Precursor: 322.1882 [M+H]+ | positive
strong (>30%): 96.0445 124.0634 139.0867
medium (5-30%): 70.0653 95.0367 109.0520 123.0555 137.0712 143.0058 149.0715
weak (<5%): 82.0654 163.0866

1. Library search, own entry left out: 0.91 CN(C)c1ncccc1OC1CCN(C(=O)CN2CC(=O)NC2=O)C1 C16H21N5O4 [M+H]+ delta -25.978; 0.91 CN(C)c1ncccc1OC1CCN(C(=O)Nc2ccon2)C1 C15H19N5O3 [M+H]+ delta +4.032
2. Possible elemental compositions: C15H23N5O3 (+2.6 ppm), C9H24N9O2P (+5.8 ppm), C15H23F4N3 (-5.9 ppm), C10H23F4N5O2 (+6.6 ppm), C14H27NO7 (+6.8 ppm); 17 CHNOPSFCl formulas within 10 ppm
3. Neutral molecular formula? C15H23N5O3
4. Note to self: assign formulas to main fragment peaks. 139.0867 C7H11N2O+, 137.0712 C7H9N2O+, 123.0555 C6H7N2O+, 96.0445 C5H6NO+, 70.0653 C4H8N+
5. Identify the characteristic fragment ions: 70.0653 = pyrrolinium (proline/pyrrolidine immonium)
6. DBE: 7
7. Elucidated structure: CNC(=O)NCC(=O)N1CCC(Oc2cccnc2N(C)C)C1
8. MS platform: Bruker timsTOF Pro 2
9. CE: 60 eV
10. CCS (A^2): 166.6
